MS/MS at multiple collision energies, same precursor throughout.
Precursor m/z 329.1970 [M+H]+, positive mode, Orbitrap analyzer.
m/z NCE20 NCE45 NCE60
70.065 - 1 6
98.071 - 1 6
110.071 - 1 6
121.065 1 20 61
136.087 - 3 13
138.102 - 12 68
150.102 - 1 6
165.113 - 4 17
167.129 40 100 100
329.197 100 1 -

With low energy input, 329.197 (C18H25N4O2+) is the prominent product ion; with high energy input, 167.129 (C8H15N4+) is.
- Fragment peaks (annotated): 167.129 C8H15N4+; 165.113 C8H13N4+; 138.102 C7H12N3+; 136.087 C7H10N3+; 121.065 C8H9O+
- Which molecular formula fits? C18H24N4O2
- Proposed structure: COc1ccc(CCC(=O)N2CCCC(c3n[nH]c(C)n3)C2)cc1
- Compound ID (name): 3-(4-METHOXYPHENYL)-1-[3-(5-METHYL-4H-1,2,4-TRIAZOL-3-YL)PIPERIDIN-1-YL]PROPAN-1-ONE
